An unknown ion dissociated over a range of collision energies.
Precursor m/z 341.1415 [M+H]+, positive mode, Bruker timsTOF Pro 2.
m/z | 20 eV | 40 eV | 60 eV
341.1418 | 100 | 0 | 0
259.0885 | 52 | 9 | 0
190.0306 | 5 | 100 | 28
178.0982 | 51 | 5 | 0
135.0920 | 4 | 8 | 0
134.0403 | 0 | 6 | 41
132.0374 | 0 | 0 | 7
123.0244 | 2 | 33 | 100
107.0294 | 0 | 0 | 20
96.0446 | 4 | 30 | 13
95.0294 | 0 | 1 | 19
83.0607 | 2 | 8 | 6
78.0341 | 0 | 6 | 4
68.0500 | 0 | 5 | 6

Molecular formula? C18H17FN4O2
Canonical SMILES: c1ccc(F)c(-c2cc(C(=O)N3CCC(n4cc(C)cn4)C3)no2)c1
